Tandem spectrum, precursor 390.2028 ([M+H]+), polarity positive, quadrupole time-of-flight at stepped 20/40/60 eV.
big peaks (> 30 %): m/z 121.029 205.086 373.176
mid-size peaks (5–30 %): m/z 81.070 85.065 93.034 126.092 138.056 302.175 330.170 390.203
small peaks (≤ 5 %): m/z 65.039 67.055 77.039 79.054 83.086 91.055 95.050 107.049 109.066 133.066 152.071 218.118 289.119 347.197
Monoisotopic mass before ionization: 389.1951. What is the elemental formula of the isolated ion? C20H28N3O5+. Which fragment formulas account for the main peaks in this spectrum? 373.176 C20H25N2O5+; 205.086 C12H13O3+; 121.029 C7H5O2+. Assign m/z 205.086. C12H13O3+. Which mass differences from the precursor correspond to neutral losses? H3N (ammonia) to 373.176. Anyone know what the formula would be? C20H27N3O5. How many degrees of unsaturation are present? 9. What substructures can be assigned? amide; urea; benzene ring. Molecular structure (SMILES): NC(=O)NC(=O)C1CCC(NC(=O)c2cccc(OCC3CCCO3)c2)CC1. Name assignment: N-{4-[(carbamoylamino)carbonyl]cyclohexyl}-3-[(oxolan-2-yl)methoxy]benzamide.
